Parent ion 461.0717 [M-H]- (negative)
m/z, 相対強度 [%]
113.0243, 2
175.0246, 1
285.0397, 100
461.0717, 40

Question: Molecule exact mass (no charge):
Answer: 462.0798
Question: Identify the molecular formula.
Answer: C21H18O12
Question: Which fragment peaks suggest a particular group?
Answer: 113.0243 = hexuronic-acid or hexose ring fragment
Question: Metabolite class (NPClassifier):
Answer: Shikimates and Phenylpropanoids > Flavonoids
Question: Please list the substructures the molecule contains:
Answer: carboxylic acid, phenol, alcohol, glycoside, benzene ring
Question: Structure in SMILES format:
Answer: O=C(O)C1OC(Oc2cc(-c3cc(=O)c4c(O)cc(O)cc4o3)ccc2O)C(O)C(O)C1O
Question: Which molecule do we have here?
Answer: Luteolin 3'-o-glucuronide
Question: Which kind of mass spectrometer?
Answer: Orbitrap ID-X
Question: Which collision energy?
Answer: NCE 20
